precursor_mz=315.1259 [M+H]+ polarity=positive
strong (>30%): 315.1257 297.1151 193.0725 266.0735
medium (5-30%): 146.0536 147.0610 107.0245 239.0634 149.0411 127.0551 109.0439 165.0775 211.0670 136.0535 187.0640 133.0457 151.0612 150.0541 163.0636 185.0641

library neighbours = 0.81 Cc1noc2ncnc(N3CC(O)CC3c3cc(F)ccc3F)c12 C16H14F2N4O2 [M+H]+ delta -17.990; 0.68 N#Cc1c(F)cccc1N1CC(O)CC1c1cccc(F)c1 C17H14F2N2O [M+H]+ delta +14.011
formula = C16H15FN4O2
fragments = 297.1151 C16H14FN4O+; 266.0735 C15H9FN3O+; 193.0725 C8H9N4O2+; 147.0610 C10H8F+; 146.0536 C10H7F+
smiles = Cc1noc2ncnc(N3CC(O)CC3c3ccc(F)cc3)c12
instrument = Bruker timsTOF Pro 2
collision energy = stepped 20/40/60 eV
ccs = 170.4
